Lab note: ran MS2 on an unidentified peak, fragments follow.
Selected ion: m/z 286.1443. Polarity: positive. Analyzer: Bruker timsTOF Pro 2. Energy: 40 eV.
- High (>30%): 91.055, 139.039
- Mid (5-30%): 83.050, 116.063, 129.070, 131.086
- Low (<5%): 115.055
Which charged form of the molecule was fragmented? [M+H]+. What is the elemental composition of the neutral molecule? C17H19NO3. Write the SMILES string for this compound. c1(C(=O)NCC2CC2c2ccccc2)oc(CO)cc1C.
